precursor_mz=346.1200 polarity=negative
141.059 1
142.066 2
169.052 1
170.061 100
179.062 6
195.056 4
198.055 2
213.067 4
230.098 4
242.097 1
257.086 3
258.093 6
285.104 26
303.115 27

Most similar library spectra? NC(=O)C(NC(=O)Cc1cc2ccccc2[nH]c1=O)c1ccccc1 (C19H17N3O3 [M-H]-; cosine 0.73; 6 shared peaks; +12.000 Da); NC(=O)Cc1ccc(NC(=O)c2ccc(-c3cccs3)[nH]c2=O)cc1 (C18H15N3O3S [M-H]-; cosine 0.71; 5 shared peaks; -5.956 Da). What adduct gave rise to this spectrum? [M-H]-. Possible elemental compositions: C20H17N3O3 (+0.8 ppm), C10H24ClFN5O3P (-4.8 ppm), C14H19F2N3O5 (-5.8 ppm), C10H15F6N7 (-5.9 ppm), C8H14F5N9O (+9.0 ppm); 76 CHNOPSFCl formulas within 10 ppm. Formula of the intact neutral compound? C20H17N3O3. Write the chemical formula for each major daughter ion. 303.115 C19H15N2O2-; 285.104 C19H13N2O-; 213.067 C12H9N2O2-; 195.056 C12H7N2O-; 179.062 C12H7N2-; 170.061 C11H8NO-. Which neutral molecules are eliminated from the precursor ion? CHNO (isocyanic acid) to 303.115. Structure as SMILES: c1cccc(C(NC(=O)c2ccc(-c3ccccc3)[nH]c2=O)C(N)=O)c1. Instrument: Bruker timsTOF Pro 2. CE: 40 eV. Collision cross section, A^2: 188.8.
